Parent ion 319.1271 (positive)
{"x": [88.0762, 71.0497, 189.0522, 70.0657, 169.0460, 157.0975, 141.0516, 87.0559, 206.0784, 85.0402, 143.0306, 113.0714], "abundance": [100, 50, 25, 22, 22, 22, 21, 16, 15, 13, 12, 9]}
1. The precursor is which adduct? [M+H]+
2. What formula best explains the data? C14H17F3N2O3
3. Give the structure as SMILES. O=C(NCCOc1ccc(C(F)(F)F)cc1)NC1CCOC1
4. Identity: 3-(oxolan-3-yl)-1-{2-[4-(trifluoromethyl)phenoxy]ethyl}urea
5. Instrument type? Bruker timsTOF Pro 2
6. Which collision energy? 40 eV
7. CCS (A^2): 172.9
